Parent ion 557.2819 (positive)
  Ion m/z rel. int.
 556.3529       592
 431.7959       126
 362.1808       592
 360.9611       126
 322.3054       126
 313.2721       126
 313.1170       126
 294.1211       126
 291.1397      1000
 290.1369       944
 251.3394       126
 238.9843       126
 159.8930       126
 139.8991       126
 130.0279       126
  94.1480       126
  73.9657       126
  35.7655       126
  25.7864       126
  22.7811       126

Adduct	[2M+Na]+
Formula	C14H21NO4
Groups	carboxylic acid, amide
Smiles	O=C(O)CCN(C(=O)C1CC=CC1)C1CCOCC1
Instrument	Bruker timsTOF Pro 2
Collision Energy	20 eV
Ccs	231.9
